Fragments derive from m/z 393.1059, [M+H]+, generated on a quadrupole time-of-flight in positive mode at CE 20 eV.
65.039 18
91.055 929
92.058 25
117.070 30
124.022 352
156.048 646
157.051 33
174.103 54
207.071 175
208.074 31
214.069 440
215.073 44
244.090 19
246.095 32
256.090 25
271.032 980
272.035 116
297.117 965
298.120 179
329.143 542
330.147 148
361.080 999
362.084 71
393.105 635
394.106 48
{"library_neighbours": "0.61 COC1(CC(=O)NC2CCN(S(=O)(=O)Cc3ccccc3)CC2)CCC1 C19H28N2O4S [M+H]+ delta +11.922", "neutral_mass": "392.0977", "candidate_formulas": "C9H22ClFN8O2S2 (+1.7 ppm), C17H20N4O3S2 (+2.4 ppm), C12H25ClN2O8S (-8.6 ppm); 188 CHNOPSFCl formulas within 10 ppm", "formula": "C17H20N4O3S2", "fragments": "361.080 C16H17N4O2S2+, 174.103 C10H12N3+, 156.048 C7H10NOS+, 124.022 C6H6NS+, 91.055 C7H7+", "diagnostic_ions": "91.055 = benzyl/tropylium", "groups": "sulfone, methoxy, benzene ring, thiazole", "smiles": "COC(C)c1nc(CS(=O)(=O)c2nnc(C)n2Cc2ccccc2)cs1"}
